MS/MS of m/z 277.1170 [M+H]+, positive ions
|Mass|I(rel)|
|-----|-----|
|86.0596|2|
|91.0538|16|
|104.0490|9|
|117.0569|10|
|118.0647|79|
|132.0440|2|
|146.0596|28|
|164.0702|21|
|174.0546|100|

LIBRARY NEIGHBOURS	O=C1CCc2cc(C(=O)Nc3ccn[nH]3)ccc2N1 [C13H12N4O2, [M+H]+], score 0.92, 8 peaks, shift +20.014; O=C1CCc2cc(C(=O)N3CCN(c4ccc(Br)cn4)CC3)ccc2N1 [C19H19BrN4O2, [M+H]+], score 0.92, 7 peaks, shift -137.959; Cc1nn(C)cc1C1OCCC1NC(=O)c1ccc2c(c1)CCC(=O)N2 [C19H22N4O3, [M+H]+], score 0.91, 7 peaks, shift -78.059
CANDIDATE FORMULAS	C10H20F3O3P (-1.8 ppm), C11H20ClF3O2 (-2.4 ppm), C12H15F3N2O2 (+4.2 ppm), C14H16N2O4 (-4.6 ppm); 11 CHNOPSFCl formulas within 5 ppm
FORMULA	C14H16N2O4
PRECURSOR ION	C14H17N2O4+
SMILES	O=C(O)CCCNC(=O)c1ccc2c(c1)CCC(=O)N2
INSTRUMENT	Orbitrap ID-X
COLLISION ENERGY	NCE 60
